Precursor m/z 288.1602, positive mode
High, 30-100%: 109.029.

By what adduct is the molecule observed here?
[M+H]+
Formula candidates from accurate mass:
C12H24F3NOS (-0.5 ppm), C14H22FNO4 (-1.3 ppm), C17H21NO3 (+2.7 ppm), C11H22N5O2P (+6.3 ppm), C12H19F2N5O (-9.9 ppm); 17 CHNOPSFCl formulas within 10 ppm
Neutral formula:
C17H21NO3
Main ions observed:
109.029 C6H5O2+
Substructures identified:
amide; methoxy; benzene ring; furan
Which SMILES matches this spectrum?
COc1ccc(C(C)(C)C)cc1NC(=O)c1ccc(C)o1
Instrument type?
Bruker timsTOF Pro 2
Energy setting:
40 eV
Collision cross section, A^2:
172.2
